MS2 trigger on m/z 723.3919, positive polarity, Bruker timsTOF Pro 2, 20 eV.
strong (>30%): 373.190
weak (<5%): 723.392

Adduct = [2M+Na]+
Neutral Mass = 350.2006
Formula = C19H27FN2O3
